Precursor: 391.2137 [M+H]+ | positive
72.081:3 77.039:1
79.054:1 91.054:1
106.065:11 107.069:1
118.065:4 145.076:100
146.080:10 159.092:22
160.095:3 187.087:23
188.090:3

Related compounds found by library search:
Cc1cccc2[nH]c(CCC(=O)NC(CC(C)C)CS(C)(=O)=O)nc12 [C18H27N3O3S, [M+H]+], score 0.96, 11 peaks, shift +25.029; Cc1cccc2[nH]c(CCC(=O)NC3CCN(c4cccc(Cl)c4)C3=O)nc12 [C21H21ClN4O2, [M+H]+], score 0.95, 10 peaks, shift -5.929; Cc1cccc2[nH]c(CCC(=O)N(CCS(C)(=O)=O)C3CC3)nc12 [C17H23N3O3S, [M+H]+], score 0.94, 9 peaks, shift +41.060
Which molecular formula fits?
C23H26N4O2
SMILES:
C(CC(=O)N(CC)C1CCN(c2ccccc2)C1=O)c1nc2c(C)cccc2[nH]1
MS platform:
Bruker timsTOF Pro 2
Collision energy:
60 eV
CCS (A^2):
192.2
